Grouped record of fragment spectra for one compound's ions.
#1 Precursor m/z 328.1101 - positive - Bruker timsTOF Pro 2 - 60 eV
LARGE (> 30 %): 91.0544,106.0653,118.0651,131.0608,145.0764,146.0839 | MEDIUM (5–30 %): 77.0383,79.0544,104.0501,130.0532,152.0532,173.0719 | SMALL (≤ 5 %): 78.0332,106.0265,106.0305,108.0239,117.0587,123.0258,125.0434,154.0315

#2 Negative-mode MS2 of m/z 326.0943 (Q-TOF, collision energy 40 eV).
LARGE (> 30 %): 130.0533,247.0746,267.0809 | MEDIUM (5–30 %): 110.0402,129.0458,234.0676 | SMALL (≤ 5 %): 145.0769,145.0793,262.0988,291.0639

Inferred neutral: 327.1028 from 328.1101 as [M+H]+, 327.1016 from 326.0943 as [M-H]-
{"formula": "C17H14FN3O3", "fragments": "from the [M+H]+ precursor, 146.0839 C9H10N2+, 145.0764 C9H9N2+, 131.0608 C8H7N2+, 79.0544 C6H7+, 77.0383 C6H5+", "smiles": "Cc1nc2cc(C(=O)Nc3cc(C(=O)O)ccc3F)ccc2n1C", "name": "3-(1,2-dimethyl-1H-1,3-benzodiazole-5-amido)-4-fluorobenzoic acid"}
